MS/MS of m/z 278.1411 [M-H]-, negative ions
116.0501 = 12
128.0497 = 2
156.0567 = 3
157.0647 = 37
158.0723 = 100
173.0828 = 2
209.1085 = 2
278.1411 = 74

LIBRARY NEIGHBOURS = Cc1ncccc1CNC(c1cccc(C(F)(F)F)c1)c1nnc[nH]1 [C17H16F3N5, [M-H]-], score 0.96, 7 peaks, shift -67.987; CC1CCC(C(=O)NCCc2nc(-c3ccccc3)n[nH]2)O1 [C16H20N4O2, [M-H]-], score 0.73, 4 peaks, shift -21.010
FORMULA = C16H17N5
FRAGMENTS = 158.0723 C9H8N3-; 157.0647 C9H7N3-; 116.0501 C8H6N-
SMILES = Cc1ncccc1CNC(c1ccccc1)c1nnc[nH]1
NAME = [(2-methylpyridin-3-yl)methyl][phenyl(4H-1,2,4-triazol-3-yl)methyl]amine
INSTRUMENT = Bruker timsTOF Pro 2
COLLISION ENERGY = stepped 20/40/60 eV
CCS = 170.4
